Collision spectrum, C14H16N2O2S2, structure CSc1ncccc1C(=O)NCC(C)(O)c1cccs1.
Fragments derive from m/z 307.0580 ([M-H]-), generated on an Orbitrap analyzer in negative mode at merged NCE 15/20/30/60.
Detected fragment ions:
n|m/z|Relative|ion
1|223.0538|1.00|C10H11N2O2S-
2|133.0400|0.76|C7H5N2O-
3|82.9955|0.47|C4H3S-
4|175.0504|0.42|C9H7N2O2-
5|46.9955|0.18|CH3S-
6|98.0241|0.14|C4H4NO2-
7|70.0293|0.11|C3H4NO-
8|124.0220|0.10|C6H6NS-
9|307.0578|0.09|C14H15N2O2S2-
10|150.0010|0.04|C7H4NOS-
11|41.9980|0.03|CNO-
